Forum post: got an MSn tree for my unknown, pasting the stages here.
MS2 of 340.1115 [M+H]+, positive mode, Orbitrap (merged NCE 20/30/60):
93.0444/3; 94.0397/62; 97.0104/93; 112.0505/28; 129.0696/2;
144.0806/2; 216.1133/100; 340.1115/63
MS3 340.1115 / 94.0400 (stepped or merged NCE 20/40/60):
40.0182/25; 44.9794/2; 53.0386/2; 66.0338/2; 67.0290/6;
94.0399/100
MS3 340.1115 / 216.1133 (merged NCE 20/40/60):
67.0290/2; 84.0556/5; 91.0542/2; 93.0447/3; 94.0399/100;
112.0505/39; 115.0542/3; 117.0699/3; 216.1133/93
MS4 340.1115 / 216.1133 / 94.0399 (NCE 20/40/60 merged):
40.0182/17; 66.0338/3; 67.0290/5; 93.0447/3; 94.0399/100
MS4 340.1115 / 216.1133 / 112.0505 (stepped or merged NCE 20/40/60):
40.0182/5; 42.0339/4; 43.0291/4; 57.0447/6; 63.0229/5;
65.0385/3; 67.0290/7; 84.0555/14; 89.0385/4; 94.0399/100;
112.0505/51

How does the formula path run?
C18H18N3O2S+, minus C14H14O2S gives C4H4N3+
C18H18N3O2S+, minus C6H4OS gives C12H14N3O+, minus C8H10O gives C4H4N3+
C18H18N3O2S+, minus C6H4OS gives C12H14N3O+, minus C8H8 gives C4H6N3O+
Formula	C18H17N3O2S
Smiles	O=C(Cc1ccsc1)N1CC(c2ccccc2)C(c2ncon2)C1
